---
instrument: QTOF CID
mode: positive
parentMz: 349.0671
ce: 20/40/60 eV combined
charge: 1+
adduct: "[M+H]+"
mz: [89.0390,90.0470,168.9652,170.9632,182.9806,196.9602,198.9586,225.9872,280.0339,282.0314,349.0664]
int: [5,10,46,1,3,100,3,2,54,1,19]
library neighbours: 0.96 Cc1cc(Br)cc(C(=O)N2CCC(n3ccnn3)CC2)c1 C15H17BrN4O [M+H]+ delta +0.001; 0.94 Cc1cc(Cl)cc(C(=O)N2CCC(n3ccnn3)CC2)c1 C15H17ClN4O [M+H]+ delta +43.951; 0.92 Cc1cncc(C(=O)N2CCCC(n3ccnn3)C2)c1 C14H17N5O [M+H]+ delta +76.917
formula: C15H17BrN4O
precursor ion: C15H18BrN4O+
fragments: 280.0339 C13H15BrNO+, 196.9602 C8H6BrO+, 168.9652 C7H6Br+, 90.0470 C7H6+, 89.0390 C7H5+
smiles: Cc1cc(Br)cc(C(=O)N2CCC(n3cncn3)CC2)c1
